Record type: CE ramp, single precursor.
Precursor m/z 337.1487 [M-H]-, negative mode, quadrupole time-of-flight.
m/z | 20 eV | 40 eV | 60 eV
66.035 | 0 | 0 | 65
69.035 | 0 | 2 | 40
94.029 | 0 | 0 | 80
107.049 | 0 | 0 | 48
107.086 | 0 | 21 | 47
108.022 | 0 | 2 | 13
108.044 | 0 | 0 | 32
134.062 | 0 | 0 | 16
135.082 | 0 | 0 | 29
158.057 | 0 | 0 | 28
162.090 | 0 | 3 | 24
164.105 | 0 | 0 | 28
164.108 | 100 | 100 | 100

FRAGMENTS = 164.108 C10H14NO-, 135.082 C9H11O-, 108.044 C6H6NO-, 107.086 C8H11-, 107.049 C7H7O-, 94.029 C5H4NO-, 69.035 C4H5O-, 66.035 C4H4N-
FORMULA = C16H20F2N4O2
SMILES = O=C(Nc1cnn(CC(F)F)c1)N1CCCCCC1c1ccco1
